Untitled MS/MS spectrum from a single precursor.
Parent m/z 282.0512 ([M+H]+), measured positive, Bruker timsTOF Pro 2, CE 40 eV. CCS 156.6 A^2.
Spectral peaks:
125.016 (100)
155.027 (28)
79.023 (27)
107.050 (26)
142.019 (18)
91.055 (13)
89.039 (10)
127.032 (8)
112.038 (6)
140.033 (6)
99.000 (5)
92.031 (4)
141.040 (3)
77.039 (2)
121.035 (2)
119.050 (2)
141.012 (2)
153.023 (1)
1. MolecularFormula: C11H11ClF3NO2
2. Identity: 2-(2-chloro-6-methylphenoxy)-N-(2,2,2-trifluoroethyl)acetamide
3. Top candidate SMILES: Cc1cccc(Cl)c1OCC(=O)NCC(F)(F)F
